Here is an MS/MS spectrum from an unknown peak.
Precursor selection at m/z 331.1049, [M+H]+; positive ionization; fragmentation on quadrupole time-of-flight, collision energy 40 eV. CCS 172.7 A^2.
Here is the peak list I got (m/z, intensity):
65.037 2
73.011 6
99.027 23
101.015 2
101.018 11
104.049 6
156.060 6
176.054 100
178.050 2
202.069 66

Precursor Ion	C16H19N4S2+
Formula	C16H18N4S2
Groups	secondary amine, benzene ring, thiazole
Smiles	Cc1nnc(CNC(C)c2sc(-c3ccccc3)nc2C)s1
Name	[(5-methyl-1,3,4-thiadiazol-2-yl)methyl][1-(4-methyl-2-phenyl-1,3-thiazol-5-yl)ethyl]amine
